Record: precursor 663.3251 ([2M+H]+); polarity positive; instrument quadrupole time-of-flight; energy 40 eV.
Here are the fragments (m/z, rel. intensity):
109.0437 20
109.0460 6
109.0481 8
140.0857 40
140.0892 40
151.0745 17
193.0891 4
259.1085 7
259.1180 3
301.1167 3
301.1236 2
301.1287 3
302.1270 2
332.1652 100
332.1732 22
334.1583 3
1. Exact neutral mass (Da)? 331.1584
2. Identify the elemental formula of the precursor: C38H45F2N2O6+
3. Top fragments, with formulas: 332.1652 C19H23FNO3+; 151.0745 C9H11O2+; 140.0857 C8H11FN+; 109.0437 C7H6F+
4. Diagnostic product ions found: 109.0437 = fluorobenzyl
5. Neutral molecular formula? C19H22FNO3
6. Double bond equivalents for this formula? 9
7. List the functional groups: amide; methoxy; benzene ring; aryl fluoride
8. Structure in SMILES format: c1ccc(F)c(CN(C)C(=O)CCc2ccc(OC)c(OC)c2)c1
